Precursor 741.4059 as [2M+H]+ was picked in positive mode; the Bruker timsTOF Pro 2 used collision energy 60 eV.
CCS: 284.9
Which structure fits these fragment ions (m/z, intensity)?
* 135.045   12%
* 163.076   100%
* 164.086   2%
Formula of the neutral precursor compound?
C20H26N4O3
Which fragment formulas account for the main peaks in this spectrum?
163.076 C10H11O2+, 135.045 C8H7O2+
Propose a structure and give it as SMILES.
CCOc1ccc(C(=O)N2CCC(NC(=O)c3cnn(C)c3)CC2)cc1C
